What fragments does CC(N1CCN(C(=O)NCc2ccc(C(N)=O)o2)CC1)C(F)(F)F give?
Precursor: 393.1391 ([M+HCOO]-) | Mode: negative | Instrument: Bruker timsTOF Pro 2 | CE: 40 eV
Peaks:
165.0307	100	C7H5N2O3-
347.1333	24	C14H18F3N4O3-
165.0687	19
81.0344	19	C5H5O-
165.0366	19
68.9953	17	CF3-
110.0223	8	C3H3F3N-
94.0290	7	C5H4NO-
